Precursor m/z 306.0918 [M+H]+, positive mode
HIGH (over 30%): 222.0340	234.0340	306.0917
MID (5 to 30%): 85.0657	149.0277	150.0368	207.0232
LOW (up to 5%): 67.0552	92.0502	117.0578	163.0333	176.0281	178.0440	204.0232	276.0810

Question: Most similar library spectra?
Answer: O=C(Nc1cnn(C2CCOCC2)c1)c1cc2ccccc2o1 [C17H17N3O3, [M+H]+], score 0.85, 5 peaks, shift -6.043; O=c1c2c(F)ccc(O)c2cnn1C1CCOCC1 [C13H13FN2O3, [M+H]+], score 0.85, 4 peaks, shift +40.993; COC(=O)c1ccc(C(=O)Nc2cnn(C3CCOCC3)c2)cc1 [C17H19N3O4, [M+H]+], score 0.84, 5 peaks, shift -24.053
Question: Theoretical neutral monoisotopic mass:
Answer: 305.0834
Question: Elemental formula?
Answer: C14H15N3O3S
Question: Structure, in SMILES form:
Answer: O=C(O)c1cnc(C=Cc2ccnn2C2CCOCC2)s1
Question: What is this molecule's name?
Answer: 2-{2-[1-(oxan-4-yl)-1H-pyrazol-5-yl]ethenyl}-1,3-thiazole-5-carboxylic acid
Question: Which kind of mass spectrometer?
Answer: Bruker timsTOF Pro 2
Question: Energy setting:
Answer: stepped 20/40/60 eV
Question: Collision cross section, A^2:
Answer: 176.5
